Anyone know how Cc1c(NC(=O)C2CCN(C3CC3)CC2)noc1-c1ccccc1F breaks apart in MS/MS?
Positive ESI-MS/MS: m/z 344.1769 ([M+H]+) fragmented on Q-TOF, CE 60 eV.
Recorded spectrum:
tall, 30-100%: m/z 152.1076; 148.0565; 134.0969; 124.1124; 123.0248; 122.0972; 120.0809; 119.0731; 118.0656; 106.0656; 96.0814; 94.0657; 82.0659; 80.0505; 79.0553
medium, 5-30%: m/z 132.0813; 108.0814; 91.0550; 84.0816; 77.0396
Ion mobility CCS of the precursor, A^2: 185.7
